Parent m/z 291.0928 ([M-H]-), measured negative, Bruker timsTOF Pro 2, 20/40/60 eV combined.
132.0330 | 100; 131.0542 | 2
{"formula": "C13H16N4O2S", "smiles": "S(CC1CCOCC1)c1nnnn1-c1ccc(O)cc1"}
